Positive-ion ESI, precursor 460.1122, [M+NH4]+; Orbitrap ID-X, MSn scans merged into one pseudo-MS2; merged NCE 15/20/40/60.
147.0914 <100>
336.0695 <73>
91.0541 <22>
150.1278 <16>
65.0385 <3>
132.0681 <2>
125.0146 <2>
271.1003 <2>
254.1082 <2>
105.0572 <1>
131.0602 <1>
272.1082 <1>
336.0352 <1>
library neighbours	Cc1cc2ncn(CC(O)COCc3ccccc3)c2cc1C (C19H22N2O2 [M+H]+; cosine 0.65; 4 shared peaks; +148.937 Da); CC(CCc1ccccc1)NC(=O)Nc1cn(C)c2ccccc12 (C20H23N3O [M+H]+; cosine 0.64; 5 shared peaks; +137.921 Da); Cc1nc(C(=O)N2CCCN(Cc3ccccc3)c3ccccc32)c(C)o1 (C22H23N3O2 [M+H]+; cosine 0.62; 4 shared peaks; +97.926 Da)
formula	C19H23ClN2O4S2
fragments	147.0914 C9H11N2+, 91.0541 C7H7+
diagnostic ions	91.0541 = benzyl/tropylium
rdbe	9
smiles	c1ccc(CS(=O)(=O)Nc2ccc3c(c2)CCCN3S(=O)(=O)CCC)c(Cl)c1
